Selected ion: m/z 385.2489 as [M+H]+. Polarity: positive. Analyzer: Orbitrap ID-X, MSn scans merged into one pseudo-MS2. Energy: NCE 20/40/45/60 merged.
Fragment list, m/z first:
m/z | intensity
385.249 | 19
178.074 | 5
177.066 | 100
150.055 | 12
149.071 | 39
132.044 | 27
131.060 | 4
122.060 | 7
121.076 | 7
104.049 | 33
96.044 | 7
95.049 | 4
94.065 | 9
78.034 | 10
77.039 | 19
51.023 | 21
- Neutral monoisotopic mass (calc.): 384.2413
- Assigned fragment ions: 177.066 C9H9N2O2+; 149.071 C8H9N2O+; 104.049 C7H6N+
- m/z 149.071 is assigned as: C8H9N2O+
- Loss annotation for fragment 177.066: C14H24O
- Suggest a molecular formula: C23H32N2O3
- Translate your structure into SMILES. CC1CCC2C(C)(C)C(O)CCC2(C)C12Cc1c(O)cc3c(c1O2)C(N)=NC3
